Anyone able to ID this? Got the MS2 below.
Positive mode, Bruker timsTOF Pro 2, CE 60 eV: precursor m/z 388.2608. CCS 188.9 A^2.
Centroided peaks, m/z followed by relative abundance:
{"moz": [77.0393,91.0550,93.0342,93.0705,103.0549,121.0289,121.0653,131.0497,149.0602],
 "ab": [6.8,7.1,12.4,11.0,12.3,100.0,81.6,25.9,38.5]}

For [M+H]+ the neutral molecule weighs 388.2608 - 1.0073 = 387.2535.
The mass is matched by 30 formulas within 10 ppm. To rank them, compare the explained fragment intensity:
C22H33N3O3 +3.4 ppm, 100%
C24H34FNO2 -9.9 ppm, 100%
C19H35ClFN5 -7.7 ppm, 96%
C15H33N9OS +1.7 ppm, 91%
C17H31F2N7O -5.9 ppm, 91%
Result: C22H33N3O3 (+3.4 ppm, RDBE 8). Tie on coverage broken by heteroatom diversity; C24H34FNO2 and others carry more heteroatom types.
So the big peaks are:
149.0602 C9H9O2+, loss of C13H25N3O
131.0497 C9H7O+, loss of C13H27N3O2
121.0653 C8H9O+, loss of C14H25N3O2
121.0289 C7H5O2+, loss of C15H29N3O
103.0549 C8H7+, loss of C14H27N3O3
93.0705 C7H9+, loss of C15H25N3O3
93.0342 C6H5O+, loss of C16H29N3O2
Portions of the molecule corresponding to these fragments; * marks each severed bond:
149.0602 *C(=O)c1ccccc1OCC
121.0653 *c1ccccc1OCC
121.0289 *Oc1ccccc1C(*)=O
93.0342 *Oc1ccccc1*
Compound: CCOc1ccccc1C(=O)N1CCCC1C(=O)N1CCC(CN(C)CC)C1; Formula: C22H33N3O3
